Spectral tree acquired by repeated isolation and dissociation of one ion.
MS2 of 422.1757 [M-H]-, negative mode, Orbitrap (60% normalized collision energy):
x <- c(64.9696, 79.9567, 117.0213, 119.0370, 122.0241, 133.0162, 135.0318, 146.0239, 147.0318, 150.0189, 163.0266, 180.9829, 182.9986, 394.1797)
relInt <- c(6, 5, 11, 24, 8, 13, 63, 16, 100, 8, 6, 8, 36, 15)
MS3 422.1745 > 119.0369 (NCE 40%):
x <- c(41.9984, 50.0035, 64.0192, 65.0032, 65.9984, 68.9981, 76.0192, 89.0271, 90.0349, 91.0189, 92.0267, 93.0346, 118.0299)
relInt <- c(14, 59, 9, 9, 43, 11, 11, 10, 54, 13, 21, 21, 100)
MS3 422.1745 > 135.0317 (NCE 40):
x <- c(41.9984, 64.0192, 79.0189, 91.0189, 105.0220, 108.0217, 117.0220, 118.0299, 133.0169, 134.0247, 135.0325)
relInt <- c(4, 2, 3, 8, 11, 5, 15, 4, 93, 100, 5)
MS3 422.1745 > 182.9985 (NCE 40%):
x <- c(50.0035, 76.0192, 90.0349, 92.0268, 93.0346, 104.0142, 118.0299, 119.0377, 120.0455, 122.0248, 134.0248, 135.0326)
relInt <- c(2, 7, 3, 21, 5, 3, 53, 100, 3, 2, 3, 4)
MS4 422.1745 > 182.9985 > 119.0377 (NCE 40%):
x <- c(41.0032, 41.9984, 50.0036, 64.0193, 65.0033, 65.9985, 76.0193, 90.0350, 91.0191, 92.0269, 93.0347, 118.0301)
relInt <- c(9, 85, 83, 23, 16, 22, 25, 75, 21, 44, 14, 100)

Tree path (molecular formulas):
C20H28N3O5S- -(C13H23N2O4S)-> C7H5NO-
C20H28N3O5S- -(C13H23N2O3S)-> C7H5NO2-
C20H28N3O5S- -(C13H23N2O2)-> C7H5NO3S- -(O2S)-> C7H5NO-
FORMULA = C20H29N3O5S
SMILES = CCCN(CCC)C(=O)C1CCN(S(=O)(=O)c2ccc3c(c2)NC(=O)CO3)CC1
